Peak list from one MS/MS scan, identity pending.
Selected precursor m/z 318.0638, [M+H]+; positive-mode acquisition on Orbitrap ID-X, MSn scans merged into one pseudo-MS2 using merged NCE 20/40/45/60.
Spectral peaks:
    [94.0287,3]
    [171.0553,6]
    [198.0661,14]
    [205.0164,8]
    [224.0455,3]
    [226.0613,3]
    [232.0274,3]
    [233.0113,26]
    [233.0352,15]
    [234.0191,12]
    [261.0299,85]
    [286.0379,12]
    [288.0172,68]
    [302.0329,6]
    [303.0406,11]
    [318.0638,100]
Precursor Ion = C15H13ClN3O3+
Fragments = 303.0406 C14H10ClN3O3+, 302.0329 C14H9ClN3O3+, 288.0172 C13H7ClN3O3+, 286.0379 C14H9ClN3O2+, 233.0352 C14H5N2O2+
Formula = C15H12ClN3O3
Rdbe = 11
Smiles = COc1c(Cl)cc(-c2nc3ncccc3o2)cc1NC(C)=O
